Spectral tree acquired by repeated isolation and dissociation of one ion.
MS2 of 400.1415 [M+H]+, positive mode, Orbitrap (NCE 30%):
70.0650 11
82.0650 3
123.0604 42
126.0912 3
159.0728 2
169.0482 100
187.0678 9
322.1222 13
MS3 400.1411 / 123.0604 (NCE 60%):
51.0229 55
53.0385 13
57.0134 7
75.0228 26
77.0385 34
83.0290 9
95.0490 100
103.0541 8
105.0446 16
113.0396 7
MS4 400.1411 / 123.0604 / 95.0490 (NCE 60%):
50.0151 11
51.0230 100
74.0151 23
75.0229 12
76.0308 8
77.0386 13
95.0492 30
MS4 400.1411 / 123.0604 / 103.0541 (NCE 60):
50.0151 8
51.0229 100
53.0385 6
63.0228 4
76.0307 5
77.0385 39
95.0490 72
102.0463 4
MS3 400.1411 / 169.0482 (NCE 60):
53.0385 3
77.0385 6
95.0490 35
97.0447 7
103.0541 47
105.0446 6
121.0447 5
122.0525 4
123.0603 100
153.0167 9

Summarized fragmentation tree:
C17H21F3N5OS+, minus C9H13F2N5OS gives C8H8F+, minus FH gives C8H7+
C17H21F3N5OS+, minus C8H11F2N5O gives C9H10FS+
1. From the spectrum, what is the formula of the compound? C17H20F3N5OS
2. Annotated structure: CSCc1cc(F)ccc1CNC(=O)c1nnn(C2CCNC2)c1C(F)F
